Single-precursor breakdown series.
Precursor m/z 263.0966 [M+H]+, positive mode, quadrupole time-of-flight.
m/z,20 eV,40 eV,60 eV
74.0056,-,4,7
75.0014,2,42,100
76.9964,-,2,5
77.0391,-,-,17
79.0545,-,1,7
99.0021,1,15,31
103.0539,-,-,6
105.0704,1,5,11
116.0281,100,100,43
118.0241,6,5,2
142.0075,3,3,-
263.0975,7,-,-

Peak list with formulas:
116.0281 C3H6N3S+; 105.0704 C8H9+; 99.0021 C3H3N2S+; 77.0391 C6H5+
Give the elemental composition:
C12H14N4OS
Any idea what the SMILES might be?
c1cccc(CCNC(=O)Nc2nnc(C)s2)c1
Which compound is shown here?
3-(5-methyl-1,3,4-thiadiazol-2-yl)-1-(2-phenylethyl)urea
